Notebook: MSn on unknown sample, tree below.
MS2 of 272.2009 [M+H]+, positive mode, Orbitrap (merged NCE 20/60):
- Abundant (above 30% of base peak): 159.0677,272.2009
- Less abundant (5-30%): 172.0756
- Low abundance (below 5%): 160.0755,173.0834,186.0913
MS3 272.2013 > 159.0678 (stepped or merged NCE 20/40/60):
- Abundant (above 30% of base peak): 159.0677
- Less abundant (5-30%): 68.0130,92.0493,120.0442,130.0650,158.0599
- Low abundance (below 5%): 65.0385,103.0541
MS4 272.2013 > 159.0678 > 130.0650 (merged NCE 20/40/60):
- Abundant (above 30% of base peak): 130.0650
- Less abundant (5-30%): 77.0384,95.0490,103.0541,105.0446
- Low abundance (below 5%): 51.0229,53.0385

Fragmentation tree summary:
C18H26NO+ -(C8H17)-> C10H9NO+ -(CHO)-> C9H8N+
So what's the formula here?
C18H25NO
What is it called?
2-Nonylquinolin-4(1h)-One
Top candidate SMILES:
CCCCCCCCCc1cc(=O)c2ccccc2[nH]1
Usual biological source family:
Rutaceae
